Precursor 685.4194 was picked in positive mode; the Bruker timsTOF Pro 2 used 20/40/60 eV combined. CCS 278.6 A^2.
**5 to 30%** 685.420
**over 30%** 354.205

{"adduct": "[2M+Na]+", "neutral_mass": "331.2147", "formula": "C20H29NO3", "fragments": "354.205 C20H29NNaO3+"}
